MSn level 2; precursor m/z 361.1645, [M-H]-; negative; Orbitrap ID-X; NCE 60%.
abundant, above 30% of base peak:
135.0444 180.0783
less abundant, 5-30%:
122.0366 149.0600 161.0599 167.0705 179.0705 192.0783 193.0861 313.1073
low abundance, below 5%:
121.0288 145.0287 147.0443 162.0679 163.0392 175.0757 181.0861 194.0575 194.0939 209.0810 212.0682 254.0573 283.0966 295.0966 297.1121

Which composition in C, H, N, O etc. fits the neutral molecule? C20H26O6. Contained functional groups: phenol, alcohol, methoxy, benzene ring. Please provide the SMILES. COc1cc(CC(CO)c2cc(CCCO)cc(OC)c2O)ccc1O. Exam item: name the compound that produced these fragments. Tetrahydrodehydrodiconiferyl alcohol.
